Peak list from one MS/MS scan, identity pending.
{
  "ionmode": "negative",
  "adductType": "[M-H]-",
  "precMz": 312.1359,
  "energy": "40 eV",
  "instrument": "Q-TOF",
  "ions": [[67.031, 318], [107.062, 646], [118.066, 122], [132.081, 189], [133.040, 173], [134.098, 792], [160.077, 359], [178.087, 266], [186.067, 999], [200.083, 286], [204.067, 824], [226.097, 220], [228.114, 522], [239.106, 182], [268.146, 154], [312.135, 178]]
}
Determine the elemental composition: C17H19N3O3. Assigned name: 3-[4-(1-cyclopropyl-1H-pyrazole-4-amido)phenyl]-2-methylpropanoic acid. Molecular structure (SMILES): CC(Cc1ccc(NC(=O)c2cnn(C3CC3)c2)cc1)C(=O)O.
